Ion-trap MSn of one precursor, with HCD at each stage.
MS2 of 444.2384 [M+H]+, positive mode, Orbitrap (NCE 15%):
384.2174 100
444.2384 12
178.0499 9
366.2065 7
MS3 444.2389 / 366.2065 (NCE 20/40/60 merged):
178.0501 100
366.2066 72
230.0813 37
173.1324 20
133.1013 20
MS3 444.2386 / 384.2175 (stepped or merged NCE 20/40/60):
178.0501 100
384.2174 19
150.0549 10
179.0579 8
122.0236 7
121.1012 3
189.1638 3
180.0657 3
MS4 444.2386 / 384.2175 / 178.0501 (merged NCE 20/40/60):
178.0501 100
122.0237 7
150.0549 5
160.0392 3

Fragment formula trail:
C25H34NO6+, minus C2H6O3 gives C23H28NO3+
C25H34NO6+, minus C2H4O2 gives C23H30NO4+, minus C14H22O gives C9H8NO3+
1. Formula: C25H33NO6
2. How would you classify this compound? Organoheterocyclic compounds > Isoindoles and derivatives > Isoindoles
3. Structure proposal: CC(=O)OC1CC2(C)C(CCC(C)C23Cc2c(O)cc4c(c2O3)CNC4=O)C(C)(C)C1O
4. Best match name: Stachyin A
